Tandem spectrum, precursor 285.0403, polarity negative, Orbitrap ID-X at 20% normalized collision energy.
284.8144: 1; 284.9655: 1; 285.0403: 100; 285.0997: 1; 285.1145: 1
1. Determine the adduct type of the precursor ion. [M-H]-
2. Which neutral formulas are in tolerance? C15H10O6 (-0.6 ppm), C11H6F4N4O (-0.7 ppm), C9H16Cl2N2O4 (-4.0 ppm), C16H11FO2S (+4.2 ppm); 30 CHNOPSFCl formulas within 5 ppm
3. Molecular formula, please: C15H10O6
